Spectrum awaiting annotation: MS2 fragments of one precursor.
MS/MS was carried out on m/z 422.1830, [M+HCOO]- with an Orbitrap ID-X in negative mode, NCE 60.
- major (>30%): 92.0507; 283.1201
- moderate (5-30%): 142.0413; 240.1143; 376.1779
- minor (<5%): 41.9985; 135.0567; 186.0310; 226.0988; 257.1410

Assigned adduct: [M+HCOO]-. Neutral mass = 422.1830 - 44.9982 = 377.1848 Da.
My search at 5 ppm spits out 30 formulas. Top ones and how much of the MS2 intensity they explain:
C21H23N5O2 -1.0 ppm, 100%
C16H24ClN9 +1.3 ppm, 100%
C18H24FN5O3 -4.0 ppm, 100%
On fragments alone C21H23N5O2 and C16H24ClN9 are a draw. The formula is C21H23N5O2 (-1.0 ppm, RDBE 13).
Given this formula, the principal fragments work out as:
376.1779 C21H22N5O2-, loss of formic acid from the adduct (CH2O2)
240.1143 C14H14N3O-, loss of C8H10N2O3
226.0988 C13H12N3O-, loss of C9H12N2O3
142.0413 C8H4N3-, loss of C14H20N2O4
135.0567 C7H7N2O-, loss of C15H17N3O3
92.0507 C6H6N-, loss of C16H18N4O4
Which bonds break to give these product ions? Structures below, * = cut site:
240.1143 *CC1CCN(C(=O)c2ccc3nc[nH]c3c2)CC1
226.0988 *C1CCN(C(=O)c2ccc3nc[nH]c3c2)CC1
135.0567 *n1nc2c(cc1=O)CCC2
Our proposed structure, O=C(c1ccc2nc[nH]c2c1)N1CCC(Cn2nc3c(cc2=O)CCC3)CC1, matches the formula C21H23N5O2.
